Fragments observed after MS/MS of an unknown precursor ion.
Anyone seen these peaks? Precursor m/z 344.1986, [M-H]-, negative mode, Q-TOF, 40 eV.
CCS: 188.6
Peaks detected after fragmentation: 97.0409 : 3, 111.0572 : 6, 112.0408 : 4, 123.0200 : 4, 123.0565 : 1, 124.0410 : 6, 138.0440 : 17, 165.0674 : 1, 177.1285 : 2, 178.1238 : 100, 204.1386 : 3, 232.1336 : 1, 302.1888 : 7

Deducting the [M-H]- adduct from the precursor gives 344.1986 + 1.0073 = 345.2059 Da.
Mass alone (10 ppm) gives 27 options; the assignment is C19H27N3O3, error +1.8 ppm, RDBE 8.
Fragment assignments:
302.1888 C17H24N3O2-, loss of C2H2O
178.1238 C11H16NO-, loss of C8H10N2O2
138.0440 C6H6N2O2-, loss of C13H20NO
124.0410 C6H6NO2-, loss of C13H20N2O
123.0200 C5H3N2O2-, loss of C14H23NO
111.0572 C5H7N2O-, loss of C14H19NO2
Match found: C19H27N3O3 / C1C2CC3CC1CC(C(=O)NCCC(=O)Nc1c(C)noc1C)(C2)C3
